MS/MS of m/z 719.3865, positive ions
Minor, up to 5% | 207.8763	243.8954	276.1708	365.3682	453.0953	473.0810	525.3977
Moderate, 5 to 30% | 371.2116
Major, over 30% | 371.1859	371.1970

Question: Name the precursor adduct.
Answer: [2M+Na]+
Question: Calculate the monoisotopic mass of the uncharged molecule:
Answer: 348.1984
Question: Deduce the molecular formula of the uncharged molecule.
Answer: C18H28N4OS
Question: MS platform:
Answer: Bruker timsTOF Pro 2
Question: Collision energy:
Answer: 40 eV
Question: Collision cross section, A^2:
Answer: 264.6
